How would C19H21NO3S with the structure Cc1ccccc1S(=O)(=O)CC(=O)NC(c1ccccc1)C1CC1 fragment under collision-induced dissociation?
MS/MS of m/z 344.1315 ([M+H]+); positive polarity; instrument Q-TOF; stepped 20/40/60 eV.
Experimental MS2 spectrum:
mass & Int. [%] & ion \\
91.0546 & 72 & C7H7+ \\
103.0547 & 3 & C8H7+ \\
106.0659 & 2 & C7H8N+ \\
115.0544 & 5 & C9H7+ \\
116.0624 & 11 & C9H8+ \\
129.0703 & 10 & C10H9+ \\
131.0860 & 100 & C10H11+ \\
148.1124 & 20 & C10H14N+ \\
214.0536 & 8 & C9H12NO3S+ \\
344.1318 & 5 & C19H22NO3S+ \\
Ion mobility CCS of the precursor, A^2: 259.1
